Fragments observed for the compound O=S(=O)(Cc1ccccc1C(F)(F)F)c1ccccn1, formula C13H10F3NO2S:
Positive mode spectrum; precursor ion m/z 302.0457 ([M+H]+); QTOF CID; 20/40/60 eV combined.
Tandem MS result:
• 302.046, 10
• 282.041, 12
• 159.042, 100
• 139.036, 2
• 137.040, 9
• 126.001, 10
• 119.030, 4
• 109.046, 36
• 78.035, 6
Ion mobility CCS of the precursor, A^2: 153.9
